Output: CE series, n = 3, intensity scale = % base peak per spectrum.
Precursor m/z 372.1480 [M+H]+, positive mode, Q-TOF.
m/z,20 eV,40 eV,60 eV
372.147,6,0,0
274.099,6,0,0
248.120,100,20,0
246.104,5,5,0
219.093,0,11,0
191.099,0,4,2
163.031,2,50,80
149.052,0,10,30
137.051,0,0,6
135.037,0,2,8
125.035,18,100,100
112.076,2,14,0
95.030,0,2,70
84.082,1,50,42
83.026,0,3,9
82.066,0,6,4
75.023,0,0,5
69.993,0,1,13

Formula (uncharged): C18H18FN5O3
Structure, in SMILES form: Cc1cc(NC(=O)N2CCCC(c3nc(-c4cccc(F)c4)no3)C2)no1
